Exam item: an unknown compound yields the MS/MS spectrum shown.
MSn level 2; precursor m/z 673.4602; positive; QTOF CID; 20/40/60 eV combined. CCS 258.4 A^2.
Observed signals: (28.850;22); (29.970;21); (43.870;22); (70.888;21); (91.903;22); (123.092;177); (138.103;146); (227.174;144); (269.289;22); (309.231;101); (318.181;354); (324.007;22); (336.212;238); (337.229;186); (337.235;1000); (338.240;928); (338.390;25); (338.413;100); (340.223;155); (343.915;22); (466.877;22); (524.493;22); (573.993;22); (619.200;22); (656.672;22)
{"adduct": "[2M+H]+", "formula": "C16H28N6O2", "groups": "amide, secondary amine, tertiary amine, piperazine, morpholine", "smiles": "CC1CN(C(=O)Cn2cc(CN3CCNCC3)nn2)CC(C)(C)O1"}
